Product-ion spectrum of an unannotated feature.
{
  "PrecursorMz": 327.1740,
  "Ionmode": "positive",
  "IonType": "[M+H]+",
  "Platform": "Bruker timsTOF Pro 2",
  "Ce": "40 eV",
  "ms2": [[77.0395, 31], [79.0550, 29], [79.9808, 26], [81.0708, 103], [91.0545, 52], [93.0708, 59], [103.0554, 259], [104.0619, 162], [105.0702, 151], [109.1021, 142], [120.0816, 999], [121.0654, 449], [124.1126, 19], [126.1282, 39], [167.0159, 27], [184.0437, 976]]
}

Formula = C16H26N2O3S
Smiles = CC(NCC1(C(O)C(C)C)CC1)c1ccc(S(N)(=O)=O)cc1
